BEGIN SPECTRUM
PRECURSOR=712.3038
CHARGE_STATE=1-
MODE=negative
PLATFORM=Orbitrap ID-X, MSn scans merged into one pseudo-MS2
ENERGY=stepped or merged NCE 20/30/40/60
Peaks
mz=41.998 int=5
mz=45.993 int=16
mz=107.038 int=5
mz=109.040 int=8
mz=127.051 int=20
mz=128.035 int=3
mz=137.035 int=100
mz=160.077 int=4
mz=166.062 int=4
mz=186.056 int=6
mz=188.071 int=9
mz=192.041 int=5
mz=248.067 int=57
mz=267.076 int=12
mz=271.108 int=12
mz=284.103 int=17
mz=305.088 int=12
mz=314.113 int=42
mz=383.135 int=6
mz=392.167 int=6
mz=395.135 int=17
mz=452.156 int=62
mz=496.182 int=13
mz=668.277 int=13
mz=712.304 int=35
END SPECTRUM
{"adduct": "[M-H]-", "formula": "C32H43N9O10", "groups": "carboxylic acid; amide; alcohol; nitro; guanidine; benzene ring", "smiles": "CC(=O)NC(CCCN=C(N)N)C(=O)NC(CCC(=O)O)C(=O)NC(C(=O)NC(Cc1ccccc1)C(=O)Nc1ccc([N+](=O)[O-])cc1)C(C)O", "name": "RETF"}
